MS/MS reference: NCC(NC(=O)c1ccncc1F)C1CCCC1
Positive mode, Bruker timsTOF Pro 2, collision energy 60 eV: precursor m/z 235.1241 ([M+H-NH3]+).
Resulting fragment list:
strong (>30%): 96.0264 [C5H3FN+] 76.0191 103.0305 124.0201 [C6H3FNO+] 69.0146
medium (5-30%): 77.0406 103.0398 75.0114 84.0329 [C3H4N2O+] 105.0690
weak (<5%): 123.0370 [C6H4FN2+]
